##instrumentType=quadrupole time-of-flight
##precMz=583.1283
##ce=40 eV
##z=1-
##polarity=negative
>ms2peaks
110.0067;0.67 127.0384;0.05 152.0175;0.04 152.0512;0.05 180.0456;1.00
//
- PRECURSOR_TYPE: [2M-H]-
- What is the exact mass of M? 292.0682
- Chemical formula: C14H13FN2O2S
- Structure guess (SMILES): O=C(CCSc1ccccn1)Nc1cc(F)ccc1O
- Which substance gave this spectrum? N-(5-fluoro-2-hydroxyphenyl)-3-(pyridin-2-ylsulfanyl)propanamide
